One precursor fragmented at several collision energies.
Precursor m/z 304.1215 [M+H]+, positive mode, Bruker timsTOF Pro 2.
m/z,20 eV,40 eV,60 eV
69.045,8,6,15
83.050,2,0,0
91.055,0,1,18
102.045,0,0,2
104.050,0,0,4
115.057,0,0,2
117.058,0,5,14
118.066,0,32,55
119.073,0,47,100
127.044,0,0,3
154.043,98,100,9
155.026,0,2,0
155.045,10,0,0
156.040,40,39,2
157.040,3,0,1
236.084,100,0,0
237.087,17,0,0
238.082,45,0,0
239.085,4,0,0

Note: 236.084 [C13H15ClNO+] is the top peak at low CE, replaced by 119.073 [C8H9N+] once the energy is high.
Write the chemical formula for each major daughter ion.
236.084 C13H15ClNO+, 154.043 C8H9ClN+, 119.073 C8H9N+, 118.066 C8H8N+, 117.058 C8H7N+, 91.055 C7H7+, 69.045 C3H5N2+
Formula:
C16H18ClN3O
Compound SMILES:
C=CCCC(=O)NCC(c1ccc(Cl)cc1)n1ccnc1
Annotated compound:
N-[2-(4-chlorophenyl)-2-(1H-imidazol-1-yl)ethyl]pent-4-enamide
